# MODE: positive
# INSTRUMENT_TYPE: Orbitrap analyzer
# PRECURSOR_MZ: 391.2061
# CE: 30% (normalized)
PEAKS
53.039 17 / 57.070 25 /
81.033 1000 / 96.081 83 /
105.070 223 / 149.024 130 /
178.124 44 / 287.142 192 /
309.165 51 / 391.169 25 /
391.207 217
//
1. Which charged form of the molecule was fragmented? [M+H]+
2. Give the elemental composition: C21H30N2O3S
3. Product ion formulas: 309.165 C16H25N2O2S+; 96.081 C6H10N+; 81.033 C5H5O+
4. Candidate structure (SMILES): Cc1cc(C)c(C)c(S(=O)(=O)NCC2CCN(Cc3ccco3)CC2)c1C
